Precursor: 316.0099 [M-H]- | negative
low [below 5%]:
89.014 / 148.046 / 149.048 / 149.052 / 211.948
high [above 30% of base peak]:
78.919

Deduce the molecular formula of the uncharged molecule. C11H13BrFN3O2
Structure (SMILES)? CNC(=O)NCC(=O)Nc1cc(Br)c(F)cc1C
What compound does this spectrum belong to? N-(5-bromo-4-fluoro-2-methylphenyl)-2-[(methylcarbamoyl)amino]acetamide
Instrument: Bruker timsTOF Pro 2
CE: 60 eV
Collision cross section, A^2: 245.8
